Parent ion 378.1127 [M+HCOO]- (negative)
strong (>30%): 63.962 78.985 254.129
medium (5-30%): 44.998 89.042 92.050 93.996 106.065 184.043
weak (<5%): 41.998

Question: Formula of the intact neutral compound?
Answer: C16H19N3O3S
Question: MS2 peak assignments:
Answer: 254.129 C15H16N3O-; 93.996 CH4NO2S-; 92.050 C6H6N-; 78.985 CH3O2S-; 63.962 O2S-; 41.998 CNO-
Question: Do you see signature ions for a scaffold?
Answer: 41.998 = cyanate
Question: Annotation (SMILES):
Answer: Cc1ccc(N(CC(=O)NCc2ccncc2)S(C)(=O)=O)cc1
Question: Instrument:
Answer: Orbitrap ID-X
Question: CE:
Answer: 60% (normalized)
